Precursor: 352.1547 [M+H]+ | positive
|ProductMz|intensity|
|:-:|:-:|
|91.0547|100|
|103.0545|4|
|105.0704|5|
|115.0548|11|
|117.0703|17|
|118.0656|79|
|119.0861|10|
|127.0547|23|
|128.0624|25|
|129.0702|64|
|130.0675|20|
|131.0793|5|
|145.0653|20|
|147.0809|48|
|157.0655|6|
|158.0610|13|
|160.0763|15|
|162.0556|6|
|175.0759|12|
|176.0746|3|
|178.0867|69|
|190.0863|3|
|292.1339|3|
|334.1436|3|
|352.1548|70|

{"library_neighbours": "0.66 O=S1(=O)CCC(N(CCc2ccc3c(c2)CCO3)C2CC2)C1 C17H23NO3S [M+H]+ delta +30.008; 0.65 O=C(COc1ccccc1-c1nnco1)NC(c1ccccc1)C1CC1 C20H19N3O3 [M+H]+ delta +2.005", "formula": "C21H21NO4", "fragments": "178.0867 C10H12NO2+, 118.0656 C8H8N+, 91.0547 C7H7+", "groups": "carboxylic acid; amide; benzene ring", "smiles": "O=C(O)CC1CN(C(=O)C2COCC2c2ccccc2)c2ccccc21", "name": "2-[1-(4-phenyloxolane-3-carbonyl)-2,3-dihydro-1H-indol-3-yl]acetic acid", "instrument": "Bruker timsTOF Pro 2", "collision_energy": "20/40/60 eV combined", "ccs": "182.6"}
